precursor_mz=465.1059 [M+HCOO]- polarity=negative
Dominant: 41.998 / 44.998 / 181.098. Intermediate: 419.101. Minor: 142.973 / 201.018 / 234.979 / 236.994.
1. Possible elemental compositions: C14H22F2O12 (-0.6 ppm), C21H22ClFN2O2S (+0.6 ppm), C14H30ClN2O4PS2 (+0.9 ppm), C17H12F4N8O (+1.6 ppm); 124 CHNOPSFCl formulas within 5 ppm
2. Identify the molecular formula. C21H22ClFN2O2S
3. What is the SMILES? CC(=O)NC1CCC(NC(=O)c2c(F)cccc2Sc2ccc(Cl)cc2)CC1
4. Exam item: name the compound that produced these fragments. 2-[(4-chlorophenyl)sulfanyl]-N-(4-acetamidocyclohexyl)-6-fluorobenzamide
5. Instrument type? Orbitrap ID-X, MSn scans merged into one pseudo-MS2
6. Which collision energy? NCE 15/20/40/60 merged
